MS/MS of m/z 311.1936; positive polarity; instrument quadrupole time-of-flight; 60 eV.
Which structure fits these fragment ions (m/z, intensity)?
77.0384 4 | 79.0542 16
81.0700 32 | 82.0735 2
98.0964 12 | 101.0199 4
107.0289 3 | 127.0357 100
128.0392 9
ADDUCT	[M+H]+
FORMULA	C17H24F2N2O
FRAGMENTS	127.0357 C7H5F2+, 98.0964 C6H12N+, 81.0700 C6H9+, 79.0542 C6H7+, 77.0384 C6H5+
DIAGNOSTIC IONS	77.0384 = phenyl
SMILES	CC(=O)NC1CCC(NCC(C)c2ccc(F)c(F)c2)CC1
